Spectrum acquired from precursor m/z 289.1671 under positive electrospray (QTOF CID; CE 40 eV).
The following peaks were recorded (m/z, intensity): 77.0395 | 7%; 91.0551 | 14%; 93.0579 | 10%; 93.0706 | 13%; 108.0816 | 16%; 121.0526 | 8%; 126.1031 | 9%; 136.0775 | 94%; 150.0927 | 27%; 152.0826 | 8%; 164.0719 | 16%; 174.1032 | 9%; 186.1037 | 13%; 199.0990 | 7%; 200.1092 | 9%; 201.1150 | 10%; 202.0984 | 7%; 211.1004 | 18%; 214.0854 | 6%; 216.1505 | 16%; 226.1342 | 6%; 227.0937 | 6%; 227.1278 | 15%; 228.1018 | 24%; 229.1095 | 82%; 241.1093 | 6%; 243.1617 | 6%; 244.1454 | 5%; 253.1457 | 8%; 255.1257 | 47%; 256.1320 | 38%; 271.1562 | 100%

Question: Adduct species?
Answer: [M+H]+
Question: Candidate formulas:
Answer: C12H21FN4O3 (+0.2 ppm), C7H22ClFN8O (+3.2 ppm), C15H20N4O2 (+4.2 ppm), C12H24ClF3N2 (+6.3 ppm); 18 CHNOPSFCl formulas within 10 ppm
Question: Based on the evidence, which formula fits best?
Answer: C15H20N4O2
Question: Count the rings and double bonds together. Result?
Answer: 8
Question: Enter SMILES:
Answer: CCc1n[nH]c(NC(=O)c2cc(O)nc(C(C)C)c2)c1C
